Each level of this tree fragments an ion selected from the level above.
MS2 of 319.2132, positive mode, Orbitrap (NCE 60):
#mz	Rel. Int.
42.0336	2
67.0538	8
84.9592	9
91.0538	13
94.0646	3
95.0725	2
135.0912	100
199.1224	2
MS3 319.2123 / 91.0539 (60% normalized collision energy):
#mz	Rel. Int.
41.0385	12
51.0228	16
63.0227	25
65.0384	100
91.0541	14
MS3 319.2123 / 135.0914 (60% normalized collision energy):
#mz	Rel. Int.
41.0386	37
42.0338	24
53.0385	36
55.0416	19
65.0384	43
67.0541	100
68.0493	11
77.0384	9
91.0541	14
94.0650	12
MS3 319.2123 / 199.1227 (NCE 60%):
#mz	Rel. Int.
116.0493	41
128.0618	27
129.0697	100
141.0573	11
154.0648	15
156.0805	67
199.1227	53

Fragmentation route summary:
C17H27N4O2+, minus C9H16N2O2 gives C8H11N2+
Adduct	[M+H]+
Formula	C17H26N4O2
Smiles	Cn1nc2c(c1CN1CCOC(C(=O)N3CCCC3)C1)CCC2
Name	4-({2-methyl-2H,4H,5H,6H-cyclopenta[c]pyrazol-3-yl}methyl)-2-(pyrrolidine-1-carbonyl)morpholine
